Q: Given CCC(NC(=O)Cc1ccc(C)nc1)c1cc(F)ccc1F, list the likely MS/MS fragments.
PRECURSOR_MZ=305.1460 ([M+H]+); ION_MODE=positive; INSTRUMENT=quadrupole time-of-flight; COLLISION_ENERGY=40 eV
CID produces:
107.0734 100 C7H9N+
134.0605 63 C8H8NO+
151.0871 19 C8H11N2O+
305.1469 17 C17H19F2N2O+
106.0656 12 C7H8N+
127.0358 8 C7H5F2+
149.0717 3 C8H9N2O+
92.0502 3
79.0543 3
Ion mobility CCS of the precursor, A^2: 177.7
